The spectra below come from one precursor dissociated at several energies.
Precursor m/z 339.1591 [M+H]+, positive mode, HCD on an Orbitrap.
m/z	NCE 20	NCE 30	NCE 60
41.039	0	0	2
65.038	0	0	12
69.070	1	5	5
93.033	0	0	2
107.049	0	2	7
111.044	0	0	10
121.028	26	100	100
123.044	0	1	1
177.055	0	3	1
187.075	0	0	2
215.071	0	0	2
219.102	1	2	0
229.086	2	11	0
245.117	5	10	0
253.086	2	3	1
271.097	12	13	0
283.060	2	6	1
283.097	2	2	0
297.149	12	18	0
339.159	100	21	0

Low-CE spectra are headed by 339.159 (C21H23O4+); high-CE spectra are headed by 121.028 (C7H5O2+).
Fragments	297.149 C19H21O3+; 271.097 C16H15O4+; 229.086 C14H13O3+; 121.028 C7H5O2+; 111.044 C6H7O2+; 65.038 C5H5+
Formula	C21H22O4
Class	Phenylpropanoids and polyketides > Linear 1,3-diarylpropanoids > Chalcones and dihydrochalcones
Smiles	C=CC(C)(C)c1cc(C=CC(=O)c2ccc(OC)cc2)c(O)cc1O
